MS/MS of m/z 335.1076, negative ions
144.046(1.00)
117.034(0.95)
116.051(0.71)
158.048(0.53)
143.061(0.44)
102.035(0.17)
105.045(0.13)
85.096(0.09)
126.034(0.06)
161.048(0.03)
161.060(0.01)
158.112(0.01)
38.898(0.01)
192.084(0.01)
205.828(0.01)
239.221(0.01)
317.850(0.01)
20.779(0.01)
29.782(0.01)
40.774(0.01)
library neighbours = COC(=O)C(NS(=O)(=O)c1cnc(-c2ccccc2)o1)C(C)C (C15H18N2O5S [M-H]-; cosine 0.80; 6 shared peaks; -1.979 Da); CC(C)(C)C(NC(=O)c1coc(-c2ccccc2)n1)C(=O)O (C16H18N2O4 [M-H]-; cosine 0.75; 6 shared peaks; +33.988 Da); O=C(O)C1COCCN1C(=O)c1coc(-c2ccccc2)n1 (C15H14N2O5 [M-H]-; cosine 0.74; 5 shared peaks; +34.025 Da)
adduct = [M-H]-
candidate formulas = C9H20N8O2S2 (-0.6 ppm), C12H23ClF2O6 (-0.7 ppm), C16H20N2O4S (+1.5 ppm), C13H18F2N2O6 (+4.7 ppm); 76 CHNOPSFCl formulas within 10 ppm
formula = C16H20N2O4S
fragments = 144.046 C9H6NO-, 126.034 C9H4N-, 116.051 C8H6N-
rdbe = 8
smiles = C(COC)C1(CNS(=O)(=O)c2cnc(-c3ccccc3)o2)CC1
name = N-{[1-(2-methoxyethyl)cyclopropyl]methyl}-2-phenyl-1,3-oxazole-5-sulfonamide
instrument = Bruker timsTOF Pro 2
collision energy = 60 eV
ccs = 182.8
